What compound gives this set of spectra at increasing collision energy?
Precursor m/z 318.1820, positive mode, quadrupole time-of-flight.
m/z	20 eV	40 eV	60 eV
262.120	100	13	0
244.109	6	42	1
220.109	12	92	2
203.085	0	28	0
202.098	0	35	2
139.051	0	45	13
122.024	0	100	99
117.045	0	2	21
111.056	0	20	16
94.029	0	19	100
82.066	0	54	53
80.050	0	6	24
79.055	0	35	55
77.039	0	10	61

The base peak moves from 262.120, C13H16N3O3+, at the lowest energy to 94.029, C5H4NO+, at the highest.
ADDUCT	[M+H]+
FRAGMENTS	262.120 C13H16N3O3+, 244.109 C13H14N3O2+, 220.109 C11H14N3O2+, 202.098 C11H12N3O+, 139.051 C6H7N2O2+, 122.024 C6H4NO2+, 117.045 C7H5N2+, 111.056 C5H7N2O+
FORMULA	C17H23N3O3
SMILES	CCC(C)Oc1cc(C(=O)N2C3CCC2CC(=O)NC3)ccn1
NAME	9-[2-(butan-2-yloxy)pyridine-4-carbonyl]-3,9-diazabicyclo[4.2.1]nonan-4-one
